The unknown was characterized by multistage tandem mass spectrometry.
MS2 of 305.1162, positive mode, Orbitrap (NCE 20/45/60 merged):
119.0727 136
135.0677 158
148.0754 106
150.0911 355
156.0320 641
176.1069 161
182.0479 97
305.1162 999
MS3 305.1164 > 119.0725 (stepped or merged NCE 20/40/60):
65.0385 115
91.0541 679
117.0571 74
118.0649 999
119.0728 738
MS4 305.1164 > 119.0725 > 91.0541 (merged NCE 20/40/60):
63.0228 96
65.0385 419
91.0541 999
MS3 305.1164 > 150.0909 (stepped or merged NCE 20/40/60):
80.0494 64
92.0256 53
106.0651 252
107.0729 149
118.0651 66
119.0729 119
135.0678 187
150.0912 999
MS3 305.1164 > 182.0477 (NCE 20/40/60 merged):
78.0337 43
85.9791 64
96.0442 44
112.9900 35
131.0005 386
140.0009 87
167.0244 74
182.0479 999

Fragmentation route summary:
C15H18ClN4O+ -(C7H9ClN3O)-> C8H9N+ -(CH2N)-> C7H7+
C15H18ClN4O+ -(C6H6ClN3)-> C9H12NO+
C15H18ClN4O+ -(C7H9NO)-> C8H9ClN3+
Q: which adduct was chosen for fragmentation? [M+H]+
Molecular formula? C15H17ClN4O
Identify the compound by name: 5-chloro-2-[4-(3-methoxyphenyl)piperazin-1-yl]pyrimidine
Any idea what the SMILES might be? COc1cccc(N2CCN(c3ncc(Cl)cn3)CC2)c1
